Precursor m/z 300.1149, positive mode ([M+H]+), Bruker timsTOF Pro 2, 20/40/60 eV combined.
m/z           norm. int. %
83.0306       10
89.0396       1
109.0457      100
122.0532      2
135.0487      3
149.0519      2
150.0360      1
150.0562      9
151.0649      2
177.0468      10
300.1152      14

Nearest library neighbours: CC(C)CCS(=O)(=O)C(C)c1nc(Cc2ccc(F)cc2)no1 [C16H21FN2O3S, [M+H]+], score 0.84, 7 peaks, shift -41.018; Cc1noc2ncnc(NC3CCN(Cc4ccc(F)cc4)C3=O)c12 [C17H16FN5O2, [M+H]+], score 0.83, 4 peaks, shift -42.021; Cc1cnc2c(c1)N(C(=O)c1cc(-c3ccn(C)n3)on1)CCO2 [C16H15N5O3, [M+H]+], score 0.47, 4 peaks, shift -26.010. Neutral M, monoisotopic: 299.1070. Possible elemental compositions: C18H18ClNO (-0.2 ppm), C16H14FN3O2 (+2.1 ppm), C11H17N5O3S (+8.1 ppm); 32 CHNOPSFCl formulas within 10 ppm. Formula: C16H14FN3O2. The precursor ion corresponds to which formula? C16H15FN3O2+. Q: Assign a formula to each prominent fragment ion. 177.0468 C9H6FN2O+, 109.0457 C7H6F+. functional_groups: benzene ring, aryl fluoride. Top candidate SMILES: Fc1ccccc1Cc1noc(-c2noc3c2CCCC3)n1.
